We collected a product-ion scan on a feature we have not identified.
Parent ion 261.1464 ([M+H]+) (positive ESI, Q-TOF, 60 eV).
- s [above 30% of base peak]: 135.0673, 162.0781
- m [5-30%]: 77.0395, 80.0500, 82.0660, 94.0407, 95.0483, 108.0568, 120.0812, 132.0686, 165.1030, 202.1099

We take [M+H]+, so the intact neutral weighs 261.1464 - 1.0073 = 260.1391 Da.
14 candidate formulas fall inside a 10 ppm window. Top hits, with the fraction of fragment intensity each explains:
C12H16N6O +2.2 ppm, 100%
C9H17FN6O2 -2.2 ppm, 39%
C10H21N4O2P -4.2 ppm, 39%
Formula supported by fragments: C12H16N6O, +2.2 ppm, RDBE 8.
Assign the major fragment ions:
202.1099 C10H12N5+, loss of C2H5NO
162.0781 C7H8N5+, loss of C5H9NO
135.0673 C6H7N4+, loss of C6H10N2O
95.0483 C6H7O+, loss of C6H10N6
82.0660 C5H8N+, loss of C7H9N5O
80.0500 C5H6N+, loss of C7H11N5O
77.0395 C6H5+, loss of C6H12N6O
Compound: c12ccc(N3CC(C)C(C(N)=O)C3)nn1nc(C)n2; Formula: C12H16N6O
